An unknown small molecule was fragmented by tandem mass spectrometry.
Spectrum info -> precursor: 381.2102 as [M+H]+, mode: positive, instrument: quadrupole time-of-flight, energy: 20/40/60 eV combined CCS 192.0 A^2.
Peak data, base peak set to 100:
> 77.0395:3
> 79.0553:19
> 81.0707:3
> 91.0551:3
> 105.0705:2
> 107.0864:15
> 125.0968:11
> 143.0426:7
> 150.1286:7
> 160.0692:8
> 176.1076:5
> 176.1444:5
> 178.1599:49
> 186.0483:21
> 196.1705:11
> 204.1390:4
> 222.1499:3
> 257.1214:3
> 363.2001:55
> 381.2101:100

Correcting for [M+H]+, the parent compound comes out at 381.2102 - 1.0073 = 380.2029 Da.
Note: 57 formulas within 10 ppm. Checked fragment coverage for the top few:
C14H24N10O3 -0.9 ppm, 100%
C19H26F2N4O2 +1.4 ppm, 100%
C12H23F3N10O +5.5 ppm, 100%
The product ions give C19H26F2N4O2 and C14H24N10O3 the same support; formula: C19H26F2N4O2 (+1.4 ppm, RDBE 8).
Consistent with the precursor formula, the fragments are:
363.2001 C19H25F2N4O+, loss of water (H2O)
196.1705 C12H22NO+, loss of C7H5F2N3O
186.0483 C7H6F2N3O+, loss of C12H21NO
160.0692 C6H8F2N3+, loss of C13H19NO2
125.0968 C8H13O+, loss of C11H14F2N4O
The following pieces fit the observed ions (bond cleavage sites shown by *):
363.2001 *C(C)(C)CN(CC1(*)CC2CCC1C2)C(=O)NCc1nccc(C(F)F)n1
196.1705 *N1CC(C)(C)OC2(CC3CCC2C3)C1
186.0483 *C(=O)NCc1nccc(C(F)F)n1
160.0692 *NCc1nccc(C(F)F)n1
Answer: C19H26F2N4O2, CC1(C)CN(C(=O)NCc2nccc(C(F)F)n2)CC2(CC3CCC2C3)O1
